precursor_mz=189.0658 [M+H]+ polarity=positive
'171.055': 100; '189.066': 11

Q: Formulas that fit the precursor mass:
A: C10H8N2O2 (-0.3 ppm), C7H12ClF3 (+3.0 ppm), C5H9ClN6 (+4.3 ppm)
Q: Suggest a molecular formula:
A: C10H8N2O2
Q: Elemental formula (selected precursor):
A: C10H9N2O2+
Q: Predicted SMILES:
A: O=C(O)c1ccccc1-n1cccn1
Q: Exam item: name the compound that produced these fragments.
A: 2-(1H-pyrazol-1-yl)benzoic acid
Q: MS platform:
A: Orbitrap ID-X
Q: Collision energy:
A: NCE 15%
